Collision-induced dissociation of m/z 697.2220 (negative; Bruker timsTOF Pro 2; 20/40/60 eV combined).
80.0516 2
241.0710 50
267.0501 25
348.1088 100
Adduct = [2M-H]-
Neutral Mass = 349.1150
Formula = C16H14F3N5O
Fragments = 267.0501 C11H6F3N4O-, 241.0710 C10H8F3N4-
Name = 2-methyl-N-[(4H-1,2,4-triazol-3-yl)[3-(trifluoromethyl)phenyl]methyl]-1H-pyrrole-3-carboxamide
Smiles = Cc1[nH]ccc1C(=O)NC(c1cccc(C(F)(F)F)c1)c1nnc[nH]1
